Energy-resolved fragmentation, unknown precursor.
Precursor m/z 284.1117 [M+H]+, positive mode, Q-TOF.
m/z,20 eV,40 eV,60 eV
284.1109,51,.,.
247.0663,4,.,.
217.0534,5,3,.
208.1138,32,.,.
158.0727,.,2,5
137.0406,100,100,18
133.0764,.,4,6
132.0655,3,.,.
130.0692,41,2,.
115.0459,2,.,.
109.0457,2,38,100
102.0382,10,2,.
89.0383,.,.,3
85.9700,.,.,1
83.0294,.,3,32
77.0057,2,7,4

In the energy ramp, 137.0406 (C8H6FO+) starts as the base peak and 109.0457 (C7H6F+) ends as it.
Product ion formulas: 208.1138 C12H15FNO+; 137.0406 C8H6FO+; 130.0692 C6H12NS+; 109.0457 C7H6F+. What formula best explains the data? C14H18FNO2S. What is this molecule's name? 4-(4-fluoro-3-methylbenzoyl)-2,2-dimethyl-1lambda4-thiomorpholin-1-one. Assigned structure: Cc1cc(C(=O)N2CCS(=O)C(C)(C)C2)ccc1F.
